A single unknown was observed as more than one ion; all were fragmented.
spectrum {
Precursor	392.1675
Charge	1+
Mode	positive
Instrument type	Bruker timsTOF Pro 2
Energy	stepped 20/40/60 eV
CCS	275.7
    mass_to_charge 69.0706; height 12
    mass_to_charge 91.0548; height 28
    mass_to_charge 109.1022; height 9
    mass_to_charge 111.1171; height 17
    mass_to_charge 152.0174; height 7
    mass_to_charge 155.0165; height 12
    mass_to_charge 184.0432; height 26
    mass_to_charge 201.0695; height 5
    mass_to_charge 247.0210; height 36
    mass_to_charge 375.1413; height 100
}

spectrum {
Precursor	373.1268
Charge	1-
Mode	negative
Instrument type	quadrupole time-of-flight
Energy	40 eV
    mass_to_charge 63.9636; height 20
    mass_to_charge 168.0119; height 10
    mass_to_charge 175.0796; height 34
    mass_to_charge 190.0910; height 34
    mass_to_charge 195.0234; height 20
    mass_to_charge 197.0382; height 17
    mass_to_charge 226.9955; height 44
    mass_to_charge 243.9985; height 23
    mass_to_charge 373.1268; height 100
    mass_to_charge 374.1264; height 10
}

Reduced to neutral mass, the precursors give 374.1337 from 392.1675 as [M+NH4]+; 374.1341 from 373.1268 as [M-H]-.
{"formula": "C16H26N2O4S2", "fragments": "from the [M-H]- precursor, 243.9985 C8H8N2O3S2-, 197.0382 C8H9N2O2S-, 190.0910 C8H16NO2S-, 175.0796 C8H15O2S-, 63.9636 O2S-", "smiles": "CNS(=O)(=O)c1cccc(CNS(=O)(=O)CC2(C)CCCCC2)c1", "name": "N-methyl-3-{[(1-methylcyclohexyl)methanesulfonamido]methyl}benzene-1-sulfonamide"}
